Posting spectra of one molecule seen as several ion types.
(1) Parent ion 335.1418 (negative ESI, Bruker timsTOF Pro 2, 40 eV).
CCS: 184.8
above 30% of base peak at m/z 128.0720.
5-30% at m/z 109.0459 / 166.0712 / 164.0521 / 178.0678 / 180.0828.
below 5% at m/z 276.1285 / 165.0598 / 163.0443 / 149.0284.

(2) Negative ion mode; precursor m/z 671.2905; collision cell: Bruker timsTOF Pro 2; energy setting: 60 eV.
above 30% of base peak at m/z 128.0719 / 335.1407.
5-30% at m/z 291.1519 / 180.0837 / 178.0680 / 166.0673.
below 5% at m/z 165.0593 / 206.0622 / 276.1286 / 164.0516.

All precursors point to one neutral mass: 336.1491 from 335.1418 as [M-H]-; 336.1489 from 671.2905 as [2M-H]-.
Question: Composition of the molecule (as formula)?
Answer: C17H21FN2O4
Question: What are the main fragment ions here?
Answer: from the [2M-H]- precursor, 335.1407 C17H20FN2O4-, 291.1519 C16H20FN2O2-, 206.0622 C11H9FNO2-, 166.0673 C9H9FNO-, 128.0719 C6H10NO2-
Question: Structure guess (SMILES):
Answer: Cc1cc(F)ccc1C(=O)N(C)CC(=O)N1CCC(C(=O)O)CC1
